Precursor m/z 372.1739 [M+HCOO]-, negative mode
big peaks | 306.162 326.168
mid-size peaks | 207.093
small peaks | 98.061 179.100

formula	C16H23F2N3O2
fragments	326.168 C16H22F2N3O2-; 306.162 C16H21FN3O2-
smiles	CN(C)Cc1cc(CNC(=O)N2CC(F)CC2CO)ccc1F
instrument	Bruker timsTOF Pro 2
collision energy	20 eV
ccs	186.9
